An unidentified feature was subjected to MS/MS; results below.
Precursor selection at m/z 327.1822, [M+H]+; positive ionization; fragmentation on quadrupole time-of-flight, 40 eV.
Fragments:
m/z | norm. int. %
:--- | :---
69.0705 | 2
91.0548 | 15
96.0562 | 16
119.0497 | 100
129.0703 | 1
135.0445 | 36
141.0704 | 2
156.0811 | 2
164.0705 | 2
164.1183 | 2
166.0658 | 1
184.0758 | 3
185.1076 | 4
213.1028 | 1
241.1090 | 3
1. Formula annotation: C18H22N4O2
2. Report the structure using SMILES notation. CC1CC(n2nnc3c2CN(Cc2cccc(C(=O)O)c2)CC3)C1
